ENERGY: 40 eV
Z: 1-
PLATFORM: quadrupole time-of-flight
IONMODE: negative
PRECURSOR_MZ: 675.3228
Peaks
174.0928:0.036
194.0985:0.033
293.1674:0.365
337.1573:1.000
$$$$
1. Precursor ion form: [2M-H]-
2. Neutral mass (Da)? 338.1642
3. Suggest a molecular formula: C17H23FN2O4
4. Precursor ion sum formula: C34H45F2N4O8-
5. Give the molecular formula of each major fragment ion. 337.1573 C17H22FN2O4-; 293.1674 C16H22FN2O2-; 194.0985 C11H13FNO-; 174.0928 C11H12NO-
6. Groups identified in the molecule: carboxylic acid; amide; benzene ring; aryl fluoride
7. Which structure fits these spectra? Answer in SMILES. OC(=O)C(NC(=O)c1ccc(NC(=O)CC(C)C)c(F)c1)C(C)C
